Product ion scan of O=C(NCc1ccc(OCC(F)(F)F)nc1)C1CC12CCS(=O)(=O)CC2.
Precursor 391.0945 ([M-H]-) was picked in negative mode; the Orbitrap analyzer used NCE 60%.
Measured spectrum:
(63.962,1.00),(64.970,0.60),(89.024,0.02),(119.025,0.03),(121.040,0.19),(164.051,0.04),(175.051,0.03)
